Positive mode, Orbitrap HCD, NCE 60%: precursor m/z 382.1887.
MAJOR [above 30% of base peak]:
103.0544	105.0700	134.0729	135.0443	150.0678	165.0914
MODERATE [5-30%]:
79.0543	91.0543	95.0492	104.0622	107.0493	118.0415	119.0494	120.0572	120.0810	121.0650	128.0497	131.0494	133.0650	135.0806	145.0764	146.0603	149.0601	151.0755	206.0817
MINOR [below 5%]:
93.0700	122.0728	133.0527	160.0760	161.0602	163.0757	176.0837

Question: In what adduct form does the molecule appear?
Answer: [M+H]+
Question: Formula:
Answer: C20H23N5O3
Question: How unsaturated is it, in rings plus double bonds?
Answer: 12
Question: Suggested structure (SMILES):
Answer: COc1ccc(CCNC(=O)C(Cc2ccccc2)n2cnnn2)cc1OC
